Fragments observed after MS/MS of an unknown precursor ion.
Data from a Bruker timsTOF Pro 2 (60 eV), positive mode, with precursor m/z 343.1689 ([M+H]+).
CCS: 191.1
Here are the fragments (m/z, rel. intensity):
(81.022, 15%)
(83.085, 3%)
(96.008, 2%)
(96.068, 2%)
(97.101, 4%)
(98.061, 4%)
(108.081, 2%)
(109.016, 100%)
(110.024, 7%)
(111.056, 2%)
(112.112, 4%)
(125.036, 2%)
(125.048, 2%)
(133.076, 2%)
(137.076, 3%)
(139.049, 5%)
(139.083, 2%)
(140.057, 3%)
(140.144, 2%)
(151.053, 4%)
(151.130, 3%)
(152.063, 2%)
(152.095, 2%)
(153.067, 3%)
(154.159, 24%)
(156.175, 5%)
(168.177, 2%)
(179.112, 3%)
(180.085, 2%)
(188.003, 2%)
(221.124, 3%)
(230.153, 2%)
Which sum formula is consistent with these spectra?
C16H26N2O4S
Structure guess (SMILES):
CC(C)CCC1CCN(C(=O)c2coc(CS(C)(=O)=O)n2)CC1
